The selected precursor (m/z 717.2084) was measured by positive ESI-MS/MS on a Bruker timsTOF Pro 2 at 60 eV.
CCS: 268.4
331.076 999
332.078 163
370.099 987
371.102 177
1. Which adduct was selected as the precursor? [2M+Na]+
2. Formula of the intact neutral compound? C20H17N3OS
3. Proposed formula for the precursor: C40H34N6NaO2S2+
4. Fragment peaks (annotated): 370.099 C20H17N3NaOS+
